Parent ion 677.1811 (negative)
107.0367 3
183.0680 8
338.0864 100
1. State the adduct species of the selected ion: [2M-H]-
2. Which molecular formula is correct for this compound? C17H11F2N5O
3. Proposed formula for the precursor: C34H21F4N10O2-
4. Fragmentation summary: 338.0864 C17H10F2N5O-, 183.0680 C10H7N4-, 107.0367 C4H3N4-
5. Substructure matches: amide; nitrile; benzene ring; pyrazole; aryl fluoride
6. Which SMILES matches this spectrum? c1(NC(=O)c2cccc(-n3ncc(C#N)c3N)c2)ccc(F)c(F)c1
7. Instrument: Bruker timsTOF Pro 2
8. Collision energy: stepped 20/40/60 eV
9. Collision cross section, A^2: 243.6
